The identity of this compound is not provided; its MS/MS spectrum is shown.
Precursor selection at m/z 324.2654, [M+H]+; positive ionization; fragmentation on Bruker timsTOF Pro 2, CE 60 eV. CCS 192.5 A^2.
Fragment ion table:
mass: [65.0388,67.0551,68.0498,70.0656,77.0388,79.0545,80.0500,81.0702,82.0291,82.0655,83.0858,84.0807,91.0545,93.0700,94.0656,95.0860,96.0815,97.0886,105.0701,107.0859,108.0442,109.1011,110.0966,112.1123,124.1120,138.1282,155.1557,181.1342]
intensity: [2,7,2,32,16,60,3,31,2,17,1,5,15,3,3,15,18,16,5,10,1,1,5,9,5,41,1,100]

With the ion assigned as [M+H]+, the free molecule has mass 324.2654 - 1.0073 = 323.2581.
There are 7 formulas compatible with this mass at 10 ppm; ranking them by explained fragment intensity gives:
C18H33N3O2 +2.6 ppm, 100%
C23H33N -9.8 ppm, 75%
C11H33N9S +0.5 ppm, 15%
C13H31F2N7 -8.6 ppm, 15%
A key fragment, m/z 181.1342, matches C10H17N2O+ derived from C18H33N3O2 and has no counterpart in C23H33N.
Chosen: C18H33N3O2. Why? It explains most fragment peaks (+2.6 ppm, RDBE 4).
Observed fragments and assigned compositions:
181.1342 C10H17N2O+, loss of C8H17NO
138.1282 C9H16N+, loss of C9H18N2O2
81.0702 C6H9+, loss of C12H25N3O2
79.0545 C6H7+, loss of C12H27N3O2
70.0656 C4H8N+, loss of C14H26N2O2
Rough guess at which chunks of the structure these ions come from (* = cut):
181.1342 *C(=O)NC1CC2CCCC(C1)N2C
138.1282 *C1CC2CCCC(C1)N2C
Compound: COC1(C)CC(NC(=O)NC2CC3CCCC(C2)N3C)C1(C)C; Formula: C18H33N3O2
Closely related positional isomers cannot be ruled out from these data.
